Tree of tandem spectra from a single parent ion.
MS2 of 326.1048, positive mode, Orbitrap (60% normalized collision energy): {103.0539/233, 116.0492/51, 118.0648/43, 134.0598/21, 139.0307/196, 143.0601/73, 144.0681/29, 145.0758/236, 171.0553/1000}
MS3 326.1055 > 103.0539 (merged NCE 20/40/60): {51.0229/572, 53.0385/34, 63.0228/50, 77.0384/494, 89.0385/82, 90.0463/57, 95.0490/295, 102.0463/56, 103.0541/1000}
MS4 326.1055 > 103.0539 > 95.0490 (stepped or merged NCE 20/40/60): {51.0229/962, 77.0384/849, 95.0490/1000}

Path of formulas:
C18H17ClN3O+ -(C10H10ClN3O)-> C8H7+
1. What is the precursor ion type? [M+H]+
2. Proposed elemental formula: C18H16ClN3O
3. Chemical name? N-[2-(4-CHLOROPHENYL)ETHYL]-1-(PYRIDIN-3-YL)-1H-PYRROLE-2-CARBOXAMIDE
4. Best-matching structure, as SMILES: O=C(NCCc1ccc(Cl)cc1)c1cccn1-c1cccnc1
